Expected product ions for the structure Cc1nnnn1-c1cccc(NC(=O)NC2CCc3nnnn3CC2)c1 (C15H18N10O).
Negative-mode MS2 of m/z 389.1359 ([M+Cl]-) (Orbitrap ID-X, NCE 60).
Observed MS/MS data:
41.9981, 3; 42.0094, 9; 107.0610, 3; 131.0485, 59; 131.0610, 14; 145.0642, 28; 146.0720, 16; 152.0938, 23; 174.0781, 100
